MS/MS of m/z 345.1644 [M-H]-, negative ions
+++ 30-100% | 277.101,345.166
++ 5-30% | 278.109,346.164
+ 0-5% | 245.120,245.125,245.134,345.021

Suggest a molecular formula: C19H26N2O2S. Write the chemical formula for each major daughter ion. 278.109 C14H18N2O2S-, 277.101 C14H17N2O2S-. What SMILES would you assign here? Cc1ccc(SC2CCCC2)c(C(=O)NC2CCC(=O)N(C)C2)c1. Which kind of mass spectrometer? Bruker timsTOF Pro 2. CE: 20 eV. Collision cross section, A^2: 190.2.
